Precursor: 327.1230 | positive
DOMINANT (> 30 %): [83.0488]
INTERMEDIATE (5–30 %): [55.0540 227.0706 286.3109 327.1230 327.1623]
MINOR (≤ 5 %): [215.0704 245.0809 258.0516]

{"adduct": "[M+H-H2O]+", "neutral_mass": "344.1260", "formula": "C19H20O6", "fragments": "227.0706 C14H11O3+; 83.0488 C5H7O+; 55.0540 C4H7+", "np_class": "Shikimates and Phenylpropanoids; Coumarins", "name": "Qianhucoumarin A", "smiles": "C(=O)(OC1c2c(ccc3ccc(=O)oc23)OC(C)(C)C1O)C(C)=CC", "reported_from": "Peucedanum japonicum", "instrument": "Orbitrap ID-X", "collision_energy": "NCE 20"}
